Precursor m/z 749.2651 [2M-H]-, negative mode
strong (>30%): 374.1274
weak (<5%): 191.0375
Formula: C19H22ClN3O3
Rdbe: 10
Smiles: Cc1cn(-c2ccccc2Cl)nc1C(=O)N1CCCC(CCC(=O)O)C1
Instrument: Bruker timsTOF Pro 2
Collision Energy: stepped 20/40/60 eV
Ccs: 262.0
